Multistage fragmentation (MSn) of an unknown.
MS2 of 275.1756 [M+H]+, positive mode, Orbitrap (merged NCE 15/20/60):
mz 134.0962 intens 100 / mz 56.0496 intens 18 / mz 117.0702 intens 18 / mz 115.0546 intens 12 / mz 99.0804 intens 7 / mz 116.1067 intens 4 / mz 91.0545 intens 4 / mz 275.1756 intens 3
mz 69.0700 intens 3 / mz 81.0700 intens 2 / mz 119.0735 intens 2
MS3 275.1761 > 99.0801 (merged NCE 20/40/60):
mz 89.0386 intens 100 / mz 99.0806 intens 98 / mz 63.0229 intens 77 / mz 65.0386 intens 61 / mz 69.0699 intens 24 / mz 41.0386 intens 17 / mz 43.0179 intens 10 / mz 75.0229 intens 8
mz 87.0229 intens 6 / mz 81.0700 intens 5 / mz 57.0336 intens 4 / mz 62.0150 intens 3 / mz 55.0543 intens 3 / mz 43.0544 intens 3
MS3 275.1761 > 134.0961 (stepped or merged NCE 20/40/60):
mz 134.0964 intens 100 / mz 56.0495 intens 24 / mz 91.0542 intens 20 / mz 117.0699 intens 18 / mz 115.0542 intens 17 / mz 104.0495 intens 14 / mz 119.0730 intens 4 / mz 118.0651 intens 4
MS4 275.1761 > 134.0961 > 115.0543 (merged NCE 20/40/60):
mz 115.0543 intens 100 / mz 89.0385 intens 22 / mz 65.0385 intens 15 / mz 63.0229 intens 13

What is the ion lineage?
C16H23N2O2+ -(C10H12N2O)-> C6H11O+
C16H23N2O2+ -(C7H11NO2)-> C9H12N+ -(H5N)-> C9H7+
1. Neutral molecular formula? C16H22N2O2
2. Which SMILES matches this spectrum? C1CC1(NC(=O)NCC1CCOCC1)c1ccccc1
